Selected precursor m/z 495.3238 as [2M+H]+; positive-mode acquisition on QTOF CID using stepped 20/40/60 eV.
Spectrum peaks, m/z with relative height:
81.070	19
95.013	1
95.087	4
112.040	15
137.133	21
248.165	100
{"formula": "C15H21NO2", "smiles": "C1C2CCC(C)(C1NC(=O)c1ccoc1)C2(C)C"}
